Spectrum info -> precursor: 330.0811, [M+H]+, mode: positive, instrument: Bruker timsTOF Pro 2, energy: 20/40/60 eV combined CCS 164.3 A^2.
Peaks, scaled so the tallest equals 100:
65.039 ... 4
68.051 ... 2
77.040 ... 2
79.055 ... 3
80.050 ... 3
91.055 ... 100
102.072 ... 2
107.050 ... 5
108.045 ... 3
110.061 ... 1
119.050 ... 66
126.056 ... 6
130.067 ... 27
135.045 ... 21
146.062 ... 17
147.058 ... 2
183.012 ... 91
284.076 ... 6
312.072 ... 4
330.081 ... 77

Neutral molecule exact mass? 329.0733
Composition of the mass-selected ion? C14H17FNO5S+
Annotate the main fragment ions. 312.072 C14H15FNO4S+; 284.076 C13H15FNO3S+; 146.062 C6H9FNO2+; 130.067 C6H9FNO+; 119.050 C5H8FO2+; 107.050 C7H7O+; 91.055 C7H7+; 65.039 C2H6FO+
Q: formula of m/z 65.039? C2H6FO+
Precursor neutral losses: H2O (water) to 312.072, CH2O2 (formic acid (or H2O + CO)) to 284.076
Are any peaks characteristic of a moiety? 91.055 = benzyl/tropylium
Elemental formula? C14H16FNO5S
Hydrogen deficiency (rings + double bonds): 7
Which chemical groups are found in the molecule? carboxylic acid, sulfonamide, benzene ring, pyrrolidine
Give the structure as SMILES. O=C(O)C(F)C1CCN(S(=O)(=O)c2cccc3c2OCC3)C1
